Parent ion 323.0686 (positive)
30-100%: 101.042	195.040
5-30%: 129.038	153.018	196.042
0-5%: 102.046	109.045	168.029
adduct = [M+H]+
formula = C15H15FN2OS2
rdbe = 9
smiles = c1cc(-c2csc(NC(=O)C3CCSCC3)n2)ccc1F
instrument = Bruker timsTOF Pro 2
collision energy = 40 eV
ccs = 176.6
